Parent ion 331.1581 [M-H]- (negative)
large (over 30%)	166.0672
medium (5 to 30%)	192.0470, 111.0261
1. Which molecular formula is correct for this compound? C17H21FN4O2
2. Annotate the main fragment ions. 192.0470 C10H7FNO2-, 166.0672 C9H9FNO-, 111.0261 C6H4FO-
3. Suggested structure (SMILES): C(=O)(Nc1cnn(C(C)(C)C)c1)NC1CCOc2ccc(F)cc21
4. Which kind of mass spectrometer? Bruker timsTOF Pro 2
5. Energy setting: 20 eV
6. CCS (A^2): 189.6
